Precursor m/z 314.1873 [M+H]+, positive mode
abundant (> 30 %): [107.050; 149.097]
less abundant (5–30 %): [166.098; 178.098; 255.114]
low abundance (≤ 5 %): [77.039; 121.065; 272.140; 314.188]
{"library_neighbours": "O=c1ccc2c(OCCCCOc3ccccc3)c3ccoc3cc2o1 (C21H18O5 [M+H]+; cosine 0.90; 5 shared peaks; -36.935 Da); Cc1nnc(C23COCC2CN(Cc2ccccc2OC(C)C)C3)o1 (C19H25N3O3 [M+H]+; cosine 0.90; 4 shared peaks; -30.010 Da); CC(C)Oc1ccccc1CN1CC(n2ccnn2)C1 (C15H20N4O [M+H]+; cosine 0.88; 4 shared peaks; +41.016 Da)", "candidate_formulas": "C17H28ClNO2 (-2.7 ppm), C18H23N3O2 (+3.2 ppm), C10H28ClN7S (-4.9 ppm), C13H23F4N3O (+7.3 ppm), C15H24F5N (-9.2 ppm); 26 CHNOPSFCl formulas within 10 ppm", "formula": "C18H23N3O2", "smiles": "c1(C2CC2)cc(C(=O)NCc2ccccc2OC(C)C)nn1C", "instrument": "Bruker timsTOF Pro 2", "collision_energy": "20 eV", "ccs": "180.6"}
